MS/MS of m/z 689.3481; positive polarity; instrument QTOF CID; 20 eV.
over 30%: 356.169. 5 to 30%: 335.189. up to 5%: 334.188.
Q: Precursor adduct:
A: [2M+Na]+
Q: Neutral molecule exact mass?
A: 333.1801
Q: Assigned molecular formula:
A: C16H23N5O3
